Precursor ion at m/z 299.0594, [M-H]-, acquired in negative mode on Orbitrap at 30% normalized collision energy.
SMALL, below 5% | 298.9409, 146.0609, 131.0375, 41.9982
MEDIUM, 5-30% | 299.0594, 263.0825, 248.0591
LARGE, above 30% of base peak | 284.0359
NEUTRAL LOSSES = CH3 (a methyl radical) to 284.0359, ClH (hydrogen chloride) to 263.0825
FORMULA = C16H13ClN2O2
SMILES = COc1ccc2[nH]c(C(=O)Nc3ccccc3Cl)cc2c1
